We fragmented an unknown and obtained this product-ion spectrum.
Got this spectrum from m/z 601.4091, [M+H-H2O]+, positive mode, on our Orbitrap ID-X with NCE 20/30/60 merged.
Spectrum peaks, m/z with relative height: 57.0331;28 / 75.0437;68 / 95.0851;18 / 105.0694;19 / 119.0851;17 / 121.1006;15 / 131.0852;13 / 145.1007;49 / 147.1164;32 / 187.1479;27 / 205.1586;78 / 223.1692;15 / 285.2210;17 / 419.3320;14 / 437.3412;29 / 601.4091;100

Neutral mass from [M+H-H2O]+: 601.4091 + 17.0033 = 618.4124 Da.
With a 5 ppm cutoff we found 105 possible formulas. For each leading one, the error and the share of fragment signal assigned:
C30H51FN10O3 -0.9 ppm, 100%
C37H59FO4S +0.9 ppm, 100%
C36H58O8 -1.3 ppm, 100%
Parsimony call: C36H58O8 (-1.3 ppm, RDBE 8) beats C30H51FN10O3, which covers the fragments equally but needs more heteroatom kinds.
Can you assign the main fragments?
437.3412 C30H45O2+, loss of C6H12O5
205.1586 C14H21O+, loss of C22H36O6
187.1479 C14H19+, loss of C22H38O7
147.1164 C11H15+, loss of C25H42O7
145.1007 C11H13+, loss of C25H44O7
75.0437 C3H7O2+, loss of C33H50O5
57.0331 C3H5O+, loss of C33H52O6
Product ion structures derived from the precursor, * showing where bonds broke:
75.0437 *OC(C)C(*)O
Classify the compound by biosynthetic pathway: Terpenoids > Triterpenoids > Oleanane triterpenoids
The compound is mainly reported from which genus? Bupleurum
Answer: C36H58O8, CC1OC(OC2CCC3(C)C(CCC4(C)C3C=CC35OCC6(CCC(C)(C)CC63)C(O)CC45C)C2(C)CO)C(O)C(O)C1O
